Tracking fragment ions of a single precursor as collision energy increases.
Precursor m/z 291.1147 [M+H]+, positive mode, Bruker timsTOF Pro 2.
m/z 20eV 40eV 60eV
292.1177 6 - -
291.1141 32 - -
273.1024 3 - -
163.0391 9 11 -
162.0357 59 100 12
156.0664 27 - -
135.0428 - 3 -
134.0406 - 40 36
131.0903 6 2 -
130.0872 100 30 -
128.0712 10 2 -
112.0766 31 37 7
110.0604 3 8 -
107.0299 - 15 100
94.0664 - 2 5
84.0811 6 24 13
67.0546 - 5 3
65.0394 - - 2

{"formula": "C15H15FN2O3", "smiles": "O=C(O)C1CCN(C(=O)c2cc3c(F)cccc3[nH]2)CC1", "name": "1-(4-fluoro-1H-indole-2-carbonyl)piperidine-4-carboxylic acid"}
